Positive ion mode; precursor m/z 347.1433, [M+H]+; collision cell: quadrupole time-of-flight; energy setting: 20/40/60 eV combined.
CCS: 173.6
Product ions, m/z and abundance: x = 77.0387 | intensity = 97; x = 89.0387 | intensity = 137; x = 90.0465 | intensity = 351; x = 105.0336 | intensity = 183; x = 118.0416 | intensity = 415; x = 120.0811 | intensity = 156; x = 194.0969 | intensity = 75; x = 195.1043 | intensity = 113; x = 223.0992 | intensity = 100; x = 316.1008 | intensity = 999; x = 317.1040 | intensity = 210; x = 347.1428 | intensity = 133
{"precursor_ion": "C18H23N2O3S+", "neutral_losses": "CH5N (methylamine) to 316.1008", "formula": "C18H22N2O3S", "rdbe": "9", "groups": "amide; aniline nitrogen; benzene ring", "name": "4-({[4-(ethanesulfonyl)phenyl](methyl)amino}methyl)-N-methylbenzamide", "smiles": "CCS(=O)(=O)c1ccc(N(C)Cc2ccc(C(=O)NC)cc2)cc1"}
